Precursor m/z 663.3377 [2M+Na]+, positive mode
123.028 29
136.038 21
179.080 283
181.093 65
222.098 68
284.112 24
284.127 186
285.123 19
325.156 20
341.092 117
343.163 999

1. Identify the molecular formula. C17H24N2O4
2. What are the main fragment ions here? 343.163 C17H24N2NaO4+; 284.127 C15H19NNaO3+; 179.080 C7H12N2NaO2+
3. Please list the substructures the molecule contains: amide; alcohol; benzene ring; piperidine
4. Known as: 2-{1-[2-(4-ethylphenoxy)acetyl]-3-hydroxypiperidin-3-yl}acetamide
5. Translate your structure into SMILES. CCc1ccc(OCC(=O)N2CCCC(O)(CC(N)=O)C2)cc1
6. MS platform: Bruker timsTOF Pro 2
7. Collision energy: 60 eV
8. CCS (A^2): 248.6
